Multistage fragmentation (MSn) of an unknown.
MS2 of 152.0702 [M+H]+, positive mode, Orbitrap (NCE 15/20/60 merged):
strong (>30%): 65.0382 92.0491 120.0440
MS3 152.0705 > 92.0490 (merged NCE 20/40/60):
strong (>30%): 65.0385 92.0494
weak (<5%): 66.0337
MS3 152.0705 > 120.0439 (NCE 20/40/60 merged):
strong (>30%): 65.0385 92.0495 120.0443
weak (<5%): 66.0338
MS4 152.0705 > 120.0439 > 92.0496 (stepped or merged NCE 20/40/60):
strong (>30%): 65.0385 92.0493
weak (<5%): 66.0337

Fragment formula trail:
C8H10NO2+ -(C2H4O2)-> C6H6N+
C8H10NO2+ -(CH4O)-> C7H6NO+ -(CO)-> C6H6N+
{"formula": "C8H9NO2", "smiles": "Nc1ccccc1C(=O)OC", "name": "Methyl anthranilate", "reported_from": "Brassica rapa"}
